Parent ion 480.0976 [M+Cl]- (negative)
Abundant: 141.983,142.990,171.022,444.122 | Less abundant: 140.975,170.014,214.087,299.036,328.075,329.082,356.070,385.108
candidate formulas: C15H28ClN3O8S (-0.8 ppm), C23H24ClNO6 (-2.3 ppm), C14H25F6N3O2S2 (-2.3 ppm), C21H23ClF3NO4 (+3.2 ppm), C10H23ClF3N7O7 (-4.0 ppm); 128 CHNOPSFCl formulas within 5 ppm
formula: C23H24ClNO6
precursor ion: C23H24Cl2NO6-
smiles: CCOc1cc(C2C3=C(CCCC3=O)NC3=C2C(=O)CCC3)cc(Cl)c1OCC(=O)O
instrument: Orbitrap ID-X, MSn scans merged into one pseudo-MS2
collision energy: NCE 15/20/40/60 merged
